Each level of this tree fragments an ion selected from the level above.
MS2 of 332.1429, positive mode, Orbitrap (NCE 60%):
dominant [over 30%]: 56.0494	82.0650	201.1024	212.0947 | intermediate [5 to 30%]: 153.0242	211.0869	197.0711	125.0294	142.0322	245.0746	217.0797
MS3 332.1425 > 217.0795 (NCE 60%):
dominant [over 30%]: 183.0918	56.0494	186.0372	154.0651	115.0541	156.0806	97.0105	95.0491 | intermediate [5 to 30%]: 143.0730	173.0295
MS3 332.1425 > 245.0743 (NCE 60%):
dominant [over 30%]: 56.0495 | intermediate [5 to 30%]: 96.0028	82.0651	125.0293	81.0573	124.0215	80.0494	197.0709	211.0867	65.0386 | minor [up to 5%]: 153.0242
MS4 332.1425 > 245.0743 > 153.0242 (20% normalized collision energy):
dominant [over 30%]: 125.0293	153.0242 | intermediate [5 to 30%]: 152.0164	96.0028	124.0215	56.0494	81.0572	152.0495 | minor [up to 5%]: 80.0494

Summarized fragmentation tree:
C17H22N3O2S+ -(C5H9NO2)-> C12H13N2S+
C17H22N3O2S+ -(C4H9NO)-> C13H13N2OS+ -(C6H6N)-> C7H7NOS+
{"adduct": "[M+H]+", "formula": "C17H21N3O2S", "smiles": "Cc1c(CC(=S)N2CCOCC2)c(=O)n(-c2ccccc2)n1C"}
